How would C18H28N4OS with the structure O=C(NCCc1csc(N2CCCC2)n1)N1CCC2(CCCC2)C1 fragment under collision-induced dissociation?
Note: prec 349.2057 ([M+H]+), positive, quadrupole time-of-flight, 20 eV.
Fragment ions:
Mass	intensity	Ion
126.1286	7	C8H16N+
181.0802	43	C9H13N2S+
183.0764	2
224.0858	100	C10H14N3OS+
226.0828	5
349.2061	58	C18H29N4OS+
CCS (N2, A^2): 189.2
